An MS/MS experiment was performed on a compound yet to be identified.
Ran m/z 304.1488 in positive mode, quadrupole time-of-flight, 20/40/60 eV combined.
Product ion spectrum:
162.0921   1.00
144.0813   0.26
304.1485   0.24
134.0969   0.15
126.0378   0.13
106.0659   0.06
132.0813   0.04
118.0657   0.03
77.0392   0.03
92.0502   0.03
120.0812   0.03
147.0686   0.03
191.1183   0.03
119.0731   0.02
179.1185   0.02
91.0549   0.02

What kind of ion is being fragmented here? [M+H]+. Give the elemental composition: C16H21N3OS. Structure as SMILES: Cc1ccc(C(=O)NCCc2ncc(C)s2)c(C(C)C)n1. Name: 6-methyl-N-[2-(5-methyl-1,3-thiazol-2-yl)ethyl]-2-(propan-2-yl)pyridine-3-carboxamide.
